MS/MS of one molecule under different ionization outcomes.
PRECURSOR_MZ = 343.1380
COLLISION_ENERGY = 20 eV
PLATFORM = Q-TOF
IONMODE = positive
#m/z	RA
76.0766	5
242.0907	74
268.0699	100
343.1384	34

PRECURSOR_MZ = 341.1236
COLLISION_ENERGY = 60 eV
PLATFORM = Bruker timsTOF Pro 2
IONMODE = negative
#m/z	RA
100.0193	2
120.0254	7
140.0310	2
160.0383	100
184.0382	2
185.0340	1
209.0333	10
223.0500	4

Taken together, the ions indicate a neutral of 342.1307 from 343.1380 as [M+H]+, 342.1309 from 341.1236 as [M-H]-.
Q: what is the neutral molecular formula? C15H17F3N4O2. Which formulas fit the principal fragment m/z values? from the [M-H]- precursor, 223.0500 C11H6F3N2-; 209.0333 C10H4F3N2-. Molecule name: 3-[(2S)-1-hydroxypropan-2-yl]-1-{3-methyl-1-[3-(trifluoromethyl)phenyl]-1H-pyrazol-5-yl}urea. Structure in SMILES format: Cc1cc(NC(=O)NC(C)CO)n(-c2cccc(C(F)(F)F)c2)n1.
